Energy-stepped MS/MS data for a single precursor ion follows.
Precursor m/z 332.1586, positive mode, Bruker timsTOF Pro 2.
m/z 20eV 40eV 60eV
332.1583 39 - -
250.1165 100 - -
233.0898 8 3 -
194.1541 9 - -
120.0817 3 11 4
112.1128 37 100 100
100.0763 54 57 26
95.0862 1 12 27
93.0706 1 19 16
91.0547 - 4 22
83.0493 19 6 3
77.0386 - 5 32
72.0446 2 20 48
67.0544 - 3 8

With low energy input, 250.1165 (C10H15F3N3O+) is the prominent product ion; with high energy input, 112.1128 (C7H14N+) is.
adduct: [M+H]+
fragments: 250.1165 C10H15F3N3O+, 112.1128 C7H14N+, 100.0763 C5H10NO+, 95.0862 C7H11+, 91.0547 C7H7+, 83.0493 C5H7O+, 72.0446 C3H6NO+
formula: C15H20F3N3O2
smiles: n1oc(C(F)(F)F)nc1C1(NC(=O)C2CCC2)CCCCCC1
